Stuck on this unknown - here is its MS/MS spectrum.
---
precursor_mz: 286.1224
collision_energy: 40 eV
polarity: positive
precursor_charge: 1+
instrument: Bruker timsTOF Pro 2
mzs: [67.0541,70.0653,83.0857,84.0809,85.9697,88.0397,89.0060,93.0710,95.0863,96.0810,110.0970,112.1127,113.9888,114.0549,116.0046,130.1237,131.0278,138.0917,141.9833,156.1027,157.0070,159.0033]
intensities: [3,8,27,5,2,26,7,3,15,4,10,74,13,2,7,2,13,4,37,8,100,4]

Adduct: [M+H]+. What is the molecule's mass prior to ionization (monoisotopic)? 285.1147. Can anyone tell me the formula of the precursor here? C12H20N3O3S+. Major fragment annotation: 157.0070 C5H5N2O2S+, 141.9833 C4H2N2O2S+, 131.0278 C4H7N2OS+, 113.9888 C3H2N2OS+, 112.1127 C7H14N+, 110.0970 C7H12N+, 95.0863 C7H11+, 83.0857 C6H11+. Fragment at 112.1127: C7H14N+. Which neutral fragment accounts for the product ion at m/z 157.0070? C7H15NO. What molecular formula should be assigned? C12H19N3O3S. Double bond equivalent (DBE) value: 5. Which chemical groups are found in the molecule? alcohol; methoxy; urea; thiazole. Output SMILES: COc1cnc(NC(=O)N2CCCC(C)(O)CC2)s1.
